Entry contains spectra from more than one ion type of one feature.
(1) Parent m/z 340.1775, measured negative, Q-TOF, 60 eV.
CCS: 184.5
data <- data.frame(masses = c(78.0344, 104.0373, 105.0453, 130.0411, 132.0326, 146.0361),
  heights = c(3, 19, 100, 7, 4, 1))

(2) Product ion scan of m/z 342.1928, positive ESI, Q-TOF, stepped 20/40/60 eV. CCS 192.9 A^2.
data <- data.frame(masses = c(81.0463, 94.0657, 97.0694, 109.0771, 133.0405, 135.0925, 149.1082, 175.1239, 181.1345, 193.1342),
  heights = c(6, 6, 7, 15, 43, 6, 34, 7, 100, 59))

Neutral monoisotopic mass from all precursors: 341.1848 from 340.1775 as [M-H]-, 341.1855 from 342.1928 as [M+H]+.
Empirical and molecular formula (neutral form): C18H23N5O2
Exercise: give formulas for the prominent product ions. from the [M-H]- precursor, 130.0411 C7H4N3-; 105.0453 C6H5N2-; 104.0373 C6H4N2-
SMILES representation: CCn1cc(C2OCCCC2CNC(=O)c2cc(C#N)[nH]c2C)cn1
Can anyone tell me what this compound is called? 5-cyano-N-{[(2R,3S)-2-(1-ethyl-1H-pyrazol-4-yl)oxan-3-yl]methyl}-2-methyl-1H-pyrrole-3-carboxamide
